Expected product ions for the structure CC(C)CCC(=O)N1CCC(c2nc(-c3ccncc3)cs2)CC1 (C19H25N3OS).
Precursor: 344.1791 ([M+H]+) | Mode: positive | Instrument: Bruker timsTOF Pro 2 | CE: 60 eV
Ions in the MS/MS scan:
Mz=104.050 abundance=25 assignment=C7H6N+, Mz=136.022 abundance=36 assignment=C7H6NS+, Mz=163.033 abundance=16 assignment=C8H7N2S+, Mz=189.049 abundance=100 assignment=C10H9N2S+, Mz=203.064 abundance=54 assignment=C11H11N2S+, Mz=229.081 abundance=18 assignment=C13H13N2S+, Mz=244.091 abundance=16 assignment=C13H14N3S+, Mz=246.107 abundance=11 assignment=C13H16N3S+
